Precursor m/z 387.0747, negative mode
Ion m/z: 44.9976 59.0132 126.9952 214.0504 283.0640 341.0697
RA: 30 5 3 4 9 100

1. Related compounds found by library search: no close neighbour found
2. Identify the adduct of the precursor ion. [M+HCOO]-
3. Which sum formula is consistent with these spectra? C18H15ClN2O3
4. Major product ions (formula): 341.0697 C18H14ClN2O3-, 214.0504 C12H8NO3-, 59.0132 C2H3O2-
5. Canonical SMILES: c1ncc(CNC(=O)COc2ccc(Cl)cc2)cc1-c1ccco1
6. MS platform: Orbitrap ID-X
7. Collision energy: NCE 15
